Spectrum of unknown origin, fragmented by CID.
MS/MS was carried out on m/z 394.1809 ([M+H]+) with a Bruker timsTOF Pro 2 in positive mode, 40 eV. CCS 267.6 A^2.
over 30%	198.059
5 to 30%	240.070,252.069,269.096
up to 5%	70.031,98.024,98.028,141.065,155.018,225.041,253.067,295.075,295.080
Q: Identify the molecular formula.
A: C19H27N3O4S
Q: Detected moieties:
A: amide, urea, benzene ring
Q: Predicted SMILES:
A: O=C(NCCC(=O)N1CCS(=O)(=O)c2ccccc2C1)NC1CCCCC1
